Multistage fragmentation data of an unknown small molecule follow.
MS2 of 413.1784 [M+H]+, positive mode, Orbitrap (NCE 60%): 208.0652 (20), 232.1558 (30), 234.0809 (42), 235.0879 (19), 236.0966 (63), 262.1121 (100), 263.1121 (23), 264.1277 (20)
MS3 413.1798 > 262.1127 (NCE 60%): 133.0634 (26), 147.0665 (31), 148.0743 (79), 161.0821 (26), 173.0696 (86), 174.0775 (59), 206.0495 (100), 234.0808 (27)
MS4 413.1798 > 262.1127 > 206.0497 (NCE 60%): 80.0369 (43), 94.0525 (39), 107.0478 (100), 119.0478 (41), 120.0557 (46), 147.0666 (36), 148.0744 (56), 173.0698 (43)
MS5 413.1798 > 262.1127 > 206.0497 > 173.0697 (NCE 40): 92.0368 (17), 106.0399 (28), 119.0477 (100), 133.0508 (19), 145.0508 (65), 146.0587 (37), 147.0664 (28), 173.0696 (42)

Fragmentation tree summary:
C17H29N6O2S2+ -(C5H13NO2S)-> C12H16N5S+ -(C4H8)-> C8H8N5S+ -(HS)-> C8H7N5+
Formula: C17H28N6O2S2
Class: Aryl thioethers
Smiles: CCCCS(=O)(=O)N1CCc2c(c(-c3nnc(SCC)n3CC)nn2C)C1
